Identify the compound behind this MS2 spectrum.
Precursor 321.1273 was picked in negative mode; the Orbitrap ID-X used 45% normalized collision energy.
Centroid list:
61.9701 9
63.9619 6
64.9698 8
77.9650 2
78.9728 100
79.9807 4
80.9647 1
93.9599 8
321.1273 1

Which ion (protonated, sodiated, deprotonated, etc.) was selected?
[M-H]-
Monoisotopic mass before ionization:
322.1351
To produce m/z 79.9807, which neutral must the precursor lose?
C16H19NO
Based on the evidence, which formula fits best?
C16H22N2O3S
What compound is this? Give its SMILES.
NS(=O)(=O)Cc1cccc(C(=O)NC2CC23CCCCC3)c1
